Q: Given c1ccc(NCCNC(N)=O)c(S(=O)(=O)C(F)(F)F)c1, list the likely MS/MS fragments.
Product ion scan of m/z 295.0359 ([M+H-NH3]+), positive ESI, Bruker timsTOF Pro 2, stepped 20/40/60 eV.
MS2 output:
295.0358 = 10 (C10H10F3N2O3S+)
162.0794 = 100 (C9H10N2O+)
119.0750 = 8
118.0636 = 10
106.0683 = 11
106.0655 = 27 (C7H8N+)
104.0489 = 31 (C7H6N+)
79.0538 = 8 (C6H7+)
77.0382 = 8 (C6H5+)
CCS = 149.4
